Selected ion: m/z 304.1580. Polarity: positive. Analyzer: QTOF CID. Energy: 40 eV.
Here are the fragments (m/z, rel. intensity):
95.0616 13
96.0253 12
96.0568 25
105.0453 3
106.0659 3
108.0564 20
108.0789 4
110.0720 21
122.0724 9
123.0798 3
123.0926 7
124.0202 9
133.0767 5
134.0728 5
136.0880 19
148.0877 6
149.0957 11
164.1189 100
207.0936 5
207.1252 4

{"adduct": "[M+H]+", "neutral_mass": "303.1495", "precursor_ion": "C15H19FN5O+", "fragments": "207.1252 C10H15N4O+; 207.0936 C11H12FN2O+; 124.0202 C6H3FNO+; 96.0253 C5H3FN+", "formula": "C15H18FN5O", "groups": "amide; aniline nitrogen; pyridine; piperidine; pyrazole; aryl fluoride", "smiles": "Cn1nccc1N1CCCC(NC(=O)c2ccc(F)cn2)C1"}
